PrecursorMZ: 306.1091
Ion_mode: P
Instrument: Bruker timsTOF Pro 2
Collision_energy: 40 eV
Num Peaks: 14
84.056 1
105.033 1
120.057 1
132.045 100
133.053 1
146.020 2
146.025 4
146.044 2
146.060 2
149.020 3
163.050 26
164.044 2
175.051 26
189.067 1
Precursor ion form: [M+H]+. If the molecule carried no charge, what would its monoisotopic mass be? 305.1012. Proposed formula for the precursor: C14H16N3O5+. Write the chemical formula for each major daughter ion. 175.051 C9H7N2O2+, 163.050 C8H7N2O2+, 146.025 C8H4NO2+. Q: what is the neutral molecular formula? C14H15N3O5. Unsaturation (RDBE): 9. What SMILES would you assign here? CC(OC(=O)CCn1c(=O)[nH]c(=O)c2ccccc21)C(N)=O.
